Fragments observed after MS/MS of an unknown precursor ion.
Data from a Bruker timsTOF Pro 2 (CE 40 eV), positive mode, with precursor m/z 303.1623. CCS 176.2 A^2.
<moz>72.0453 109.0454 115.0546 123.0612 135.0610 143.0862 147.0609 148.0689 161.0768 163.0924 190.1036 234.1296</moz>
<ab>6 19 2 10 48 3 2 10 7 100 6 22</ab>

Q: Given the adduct [M+H]+, what is the neutral mass? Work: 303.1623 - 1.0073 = 302.1550 Da.
Within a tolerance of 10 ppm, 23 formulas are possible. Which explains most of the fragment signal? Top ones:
C13H20F2N4O2 -1.4 ppm, 89%
C16H19FN4O +2.4 ppm, 98%
C14H24FN2O2P -3.0 ppm, 80%
C9H16F2N10 +7.5 ppm, 88%
C13H23FN4OS -8.7 ppm, 80%
The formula C16H19FN4O best accounts for the observed fragments, at +2.4 ppm and RDBE 9.
Identify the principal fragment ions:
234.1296 C14H17FNO+, loss of C2H3N3
190.1036 C12H13FN+, loss of C4H7N3O
163.0924 C11H12F+, loss of C5H8N4O
161.0768 C11H10F+, loss of C5H10N4O
148.0689 C10H9F+, loss of C6H11N4O
135.0610 C9H8F+, loss of C7H12N4O
123.0612 C8H8F+, loss of C8H12N4O
109.0454 C7H6F+, loss of C9H14N4O; fluorobenzyl
72.0453 C3H6NO+, loss of C13H14FN3
This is 1-(6-fluoro-1,3-dimethyl-1,2,3,4-tetrahydroisoquinolin-2-yl)-3-(1H-1,2,3-triazol-1-yl)propan-1-one (C16H19FN4O): c1cc(F)cc2c1C(C)N(C(=O)CCn1ccnn1)C(C)C2
